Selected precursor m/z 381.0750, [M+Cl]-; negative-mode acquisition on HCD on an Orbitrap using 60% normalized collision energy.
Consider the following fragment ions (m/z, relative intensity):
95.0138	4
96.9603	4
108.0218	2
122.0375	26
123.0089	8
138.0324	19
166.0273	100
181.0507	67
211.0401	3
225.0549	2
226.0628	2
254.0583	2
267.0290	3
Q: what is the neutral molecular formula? C18H18O7. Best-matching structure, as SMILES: COC(=O)c1cc(O)cc(OC)c1C(=O)c1c(O)cc(C)cc1OC. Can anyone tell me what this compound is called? Monomethylsulochrin.
